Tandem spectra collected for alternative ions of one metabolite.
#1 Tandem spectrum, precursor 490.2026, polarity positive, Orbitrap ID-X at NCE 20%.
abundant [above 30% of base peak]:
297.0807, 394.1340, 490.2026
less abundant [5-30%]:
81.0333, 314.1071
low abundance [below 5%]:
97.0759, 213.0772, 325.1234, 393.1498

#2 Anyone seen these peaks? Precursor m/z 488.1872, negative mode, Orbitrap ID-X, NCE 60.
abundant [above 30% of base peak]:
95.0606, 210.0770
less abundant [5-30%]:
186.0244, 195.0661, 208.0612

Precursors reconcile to 489.1953 from 490.2026 as [M+H]+, 489.1945 from 488.1872 as [M-H]-.
Question: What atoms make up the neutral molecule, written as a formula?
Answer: C25H27N7O2S
Question: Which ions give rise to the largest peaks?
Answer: from the [M+H]+ precursor, 394.1340 C20H20N5O2S+; 325.1234 C16H17N6S+; 314.1071 C15H16N5OS+; 297.0807 C15H13N4OS+; 81.0333 C5H5O+
Question: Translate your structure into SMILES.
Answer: CCC(Sc1nc2ccccc2c2nc(CCn3nc(C)cc3C)nn12)C(=O)NCc1ccco1
